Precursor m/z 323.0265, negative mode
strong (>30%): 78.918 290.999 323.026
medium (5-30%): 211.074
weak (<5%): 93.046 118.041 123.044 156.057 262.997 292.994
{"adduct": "[M-H]-", "formula": "C11H13BrN6O", "fragments": "290.999 C10H8BrN6-, 211.074 C10H7N6-, 156.057 C9H6N3-, 118.041 C6H4N3-, 78.918 Br-", "neutral_losses": "CH4O (methanol) to 290.999", "diagnostic_ions": "78.918 = bromide", "smiles": "COC1CN(c2ncncc2Br)CC1c1c[nH]nn1", "instrument": "Bruker timsTOF Pro 2", "collision_energy": "20/40/60 eV combined", "ccs": "181.7"}
